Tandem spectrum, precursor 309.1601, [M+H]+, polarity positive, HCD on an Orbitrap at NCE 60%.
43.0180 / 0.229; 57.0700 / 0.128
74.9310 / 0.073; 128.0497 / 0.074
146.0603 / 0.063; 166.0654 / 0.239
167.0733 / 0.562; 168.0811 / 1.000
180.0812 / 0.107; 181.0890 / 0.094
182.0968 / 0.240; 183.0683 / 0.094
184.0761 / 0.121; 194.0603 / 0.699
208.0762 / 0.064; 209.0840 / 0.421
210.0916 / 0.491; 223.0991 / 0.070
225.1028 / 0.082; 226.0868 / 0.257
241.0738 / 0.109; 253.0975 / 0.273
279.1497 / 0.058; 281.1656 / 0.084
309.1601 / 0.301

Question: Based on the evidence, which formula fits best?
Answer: C19H20N2O2
Question: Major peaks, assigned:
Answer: 253.0975 C15H13N2O2+, 210.0916 C14H12NO+, 209.0840 C14H11NO+, 194.0603 C13H8NO+, 182.0968 C13H12N+, 168.0811 C12H10N+, 167.0733 C12H9N+, 166.0654 C12H8N+
Question: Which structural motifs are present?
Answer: amide; benzene ring; pyridine; furan
Question: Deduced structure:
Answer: CCCCNC(=O)c1cc(-c2ccc(C)o2)nc2ccccc12
